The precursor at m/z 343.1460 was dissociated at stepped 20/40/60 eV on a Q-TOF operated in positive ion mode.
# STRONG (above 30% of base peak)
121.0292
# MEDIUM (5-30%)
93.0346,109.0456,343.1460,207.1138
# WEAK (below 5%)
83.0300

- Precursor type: [M+H]+
- Formula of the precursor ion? C19H20FN2O3+
- Propose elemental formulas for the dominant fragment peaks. 109.0456 C7H6F+
- Annotate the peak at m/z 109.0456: C7H6F+
- Which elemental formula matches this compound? C19H19FN2O3
- Can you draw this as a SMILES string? O=C(Cc1cccc(F)c1)N1CCN(C(=O)c2cccc(O)c2)CC1
